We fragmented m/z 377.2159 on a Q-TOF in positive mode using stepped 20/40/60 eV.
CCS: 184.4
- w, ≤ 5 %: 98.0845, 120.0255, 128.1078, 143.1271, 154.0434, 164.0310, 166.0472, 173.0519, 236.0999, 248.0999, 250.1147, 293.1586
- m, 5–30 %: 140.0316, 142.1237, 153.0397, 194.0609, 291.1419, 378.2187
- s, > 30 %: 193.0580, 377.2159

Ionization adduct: [M+H]+
Formula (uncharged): C20H26F2N4O
Identify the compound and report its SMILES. C(c1ccn(-c2c(F)cccc2F)n1)N1CCCN(C(=O)C(C)(C)C)CC1
